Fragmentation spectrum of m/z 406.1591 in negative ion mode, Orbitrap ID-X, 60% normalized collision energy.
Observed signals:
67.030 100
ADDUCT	[M+Cl]-
NEUTRAL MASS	371.1897
FORMULA	C22H26FNO3
